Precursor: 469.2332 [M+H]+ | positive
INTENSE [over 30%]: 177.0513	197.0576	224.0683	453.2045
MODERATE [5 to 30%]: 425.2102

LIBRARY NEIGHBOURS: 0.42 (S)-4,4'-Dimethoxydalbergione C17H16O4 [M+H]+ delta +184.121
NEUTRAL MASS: 468.2274
FORMULA: C27H28N6O2
SMILES: COc1ccc(-c2nc3ccc(-c4nc5ccc(N6CCN(C)CC6)cc5[nH]4)cc3[nH]2)cc1OC
INSTRUMENT: Orbitrap ID-X
COLLISION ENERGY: NCE 60%
